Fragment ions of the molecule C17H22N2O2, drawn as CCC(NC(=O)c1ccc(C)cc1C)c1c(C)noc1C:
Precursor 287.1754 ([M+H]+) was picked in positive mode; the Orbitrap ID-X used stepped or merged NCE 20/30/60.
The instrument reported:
# Abundant [30-100%]
133.0648 [C9H9O+] 138.0913 [C8H12NO+]
# Less abundant [5-30%]
43.0179 81.0574 [C5H7N+] 96.0807 [C6H10N+] 105.0702 [C8H9+] 150.0913 [C9H12NO+] 287.1757 [C17H23N2O2+]
